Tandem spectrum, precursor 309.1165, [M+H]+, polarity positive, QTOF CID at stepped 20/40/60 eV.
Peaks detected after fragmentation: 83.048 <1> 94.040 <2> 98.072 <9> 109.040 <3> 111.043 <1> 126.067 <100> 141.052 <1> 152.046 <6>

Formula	C14H14F2N4O2
Smiles	Cn1ccnc(NC(=O)NCCc2cc(F)cc(F)c2)c1=O
